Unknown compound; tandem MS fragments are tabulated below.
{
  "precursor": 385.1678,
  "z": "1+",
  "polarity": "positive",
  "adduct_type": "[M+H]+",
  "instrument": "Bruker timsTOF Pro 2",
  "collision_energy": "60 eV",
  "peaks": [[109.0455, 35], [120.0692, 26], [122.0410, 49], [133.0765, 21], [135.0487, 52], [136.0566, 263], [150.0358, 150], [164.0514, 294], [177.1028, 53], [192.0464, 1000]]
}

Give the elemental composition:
C20H21FN4O3
Annotation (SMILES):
O=C1CCc2cc(C(=O)NCc3cccc(N4CCOCC4)n3)c(F)cc2N1
Structure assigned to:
7-fluoro-N-{[6-(morpholin-4-yl)pyridin-2-yl]methyl}-2-oxo-1,2,3,4-tetrahydroquinoline-6-carboxamide
